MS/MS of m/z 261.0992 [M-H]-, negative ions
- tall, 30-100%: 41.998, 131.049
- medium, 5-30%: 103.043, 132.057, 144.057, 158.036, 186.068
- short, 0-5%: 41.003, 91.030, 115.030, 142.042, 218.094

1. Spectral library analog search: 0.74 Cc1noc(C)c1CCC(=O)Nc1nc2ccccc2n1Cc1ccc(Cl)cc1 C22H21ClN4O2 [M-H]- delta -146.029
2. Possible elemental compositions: C12H14N4O3 (-0.4 ppm), C9H18ClF3N2O (+1.9 ppm), C8H18F3N2O2P (+2.6 ppm), C7H15ClN8O (+2.8 ppm), C11H18O7 (+4.7 ppm); 10 CHNOPSFCl formulas within 5 ppm
3. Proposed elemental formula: C12H14N4O3
4. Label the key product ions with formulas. 218.094 C11H12N3O2-; 186.068 C10H8N3O-; 158.036 C8H4N3O-; 144.057 C8H6N3-; 132.057 C7H6N3-; 41.998 CNO-
5. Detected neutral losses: CHNO (isocyanic acid) to 218.094
6. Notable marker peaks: 41.998 = cyanate
7. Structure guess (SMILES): O(C)CCC(=O)Nc1ccc2[nH]nc(C(N)=O)c2c1
8. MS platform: Orbitrap ID-X
9. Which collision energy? NCE 60%
